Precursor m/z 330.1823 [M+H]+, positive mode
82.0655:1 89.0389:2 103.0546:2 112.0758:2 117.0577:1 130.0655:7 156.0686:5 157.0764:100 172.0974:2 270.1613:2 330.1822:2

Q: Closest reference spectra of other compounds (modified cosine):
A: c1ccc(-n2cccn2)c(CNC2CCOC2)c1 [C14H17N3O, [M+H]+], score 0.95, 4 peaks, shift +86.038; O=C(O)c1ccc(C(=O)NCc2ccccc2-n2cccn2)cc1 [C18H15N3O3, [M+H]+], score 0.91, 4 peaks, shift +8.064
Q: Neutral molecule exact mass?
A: 329.1739
Q: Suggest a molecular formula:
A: C18H23N3O3
Q: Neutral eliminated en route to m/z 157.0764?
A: C8H15NO3
Q: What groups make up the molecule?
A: ester, alcohol, methoxy, tertiary amine, benzene ring, piperidine, pyrazole
Q: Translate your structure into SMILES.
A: COC(=O)C(O)C1CCN(Cc2cccc(-n3cccn3)c2)CC1
Q: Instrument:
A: Bruker timsTOF Pro 2
Q: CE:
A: 40 eV
Q: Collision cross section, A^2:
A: 174.5
